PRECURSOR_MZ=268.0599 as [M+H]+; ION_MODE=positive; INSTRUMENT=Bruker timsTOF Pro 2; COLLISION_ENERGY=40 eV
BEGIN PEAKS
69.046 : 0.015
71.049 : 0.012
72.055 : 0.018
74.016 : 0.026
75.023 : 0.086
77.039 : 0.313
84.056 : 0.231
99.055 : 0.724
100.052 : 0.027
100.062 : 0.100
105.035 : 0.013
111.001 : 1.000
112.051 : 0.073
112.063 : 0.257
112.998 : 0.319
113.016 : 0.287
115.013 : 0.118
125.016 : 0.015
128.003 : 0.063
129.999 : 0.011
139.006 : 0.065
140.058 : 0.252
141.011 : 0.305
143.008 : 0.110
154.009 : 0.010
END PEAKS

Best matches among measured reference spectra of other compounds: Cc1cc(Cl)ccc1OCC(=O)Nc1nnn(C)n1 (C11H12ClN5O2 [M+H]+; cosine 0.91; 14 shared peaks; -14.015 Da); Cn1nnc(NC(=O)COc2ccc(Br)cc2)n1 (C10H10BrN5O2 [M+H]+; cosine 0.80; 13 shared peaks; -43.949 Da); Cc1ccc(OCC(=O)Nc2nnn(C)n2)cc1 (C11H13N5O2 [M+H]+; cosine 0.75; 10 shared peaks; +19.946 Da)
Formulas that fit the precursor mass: C10H10ClN5O2 (+1.2 ppm), C7H10F5NO4 (-1.4 ppm), C9H10N5O3P (+1.9 ppm), C5H12F3N3O4S (+9.6 ppm); 32 CHNOPSFCl formulas within 10 ppm
Anyone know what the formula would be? C10H10ClN5O2
For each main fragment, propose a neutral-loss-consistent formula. 141.011 C7H6ClO+, 111.001 C6H4Cl+, 77.039 C6H5+
Signature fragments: 77.039 = phenyl
Hydrogen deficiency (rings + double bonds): 8
Compound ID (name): 2-(4-chlorophenoxy)-N-(2-methyl-2H-1,2,3,4-tetrazol-5-yl)acetamide
Enter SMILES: Cn1nnc(NC(=O)COc2ccc(Cl)cc2)n1
